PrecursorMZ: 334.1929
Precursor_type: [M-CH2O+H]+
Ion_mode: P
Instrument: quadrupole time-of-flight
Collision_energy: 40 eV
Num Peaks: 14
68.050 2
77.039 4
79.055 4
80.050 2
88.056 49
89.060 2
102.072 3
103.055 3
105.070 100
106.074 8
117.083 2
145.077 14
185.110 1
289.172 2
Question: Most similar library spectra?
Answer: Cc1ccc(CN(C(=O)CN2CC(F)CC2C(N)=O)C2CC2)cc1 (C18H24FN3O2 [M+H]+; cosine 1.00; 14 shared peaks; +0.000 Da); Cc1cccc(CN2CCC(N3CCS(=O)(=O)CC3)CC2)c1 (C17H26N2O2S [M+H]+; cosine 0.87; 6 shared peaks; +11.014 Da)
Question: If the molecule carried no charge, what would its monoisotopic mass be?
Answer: 363.1947
Question: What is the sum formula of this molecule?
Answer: C22H25N3O2
Question: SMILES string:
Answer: Cc1ccc2c(c1)nc(CNC(=O)C1(c3ccccc3)CCOCC1)n2C
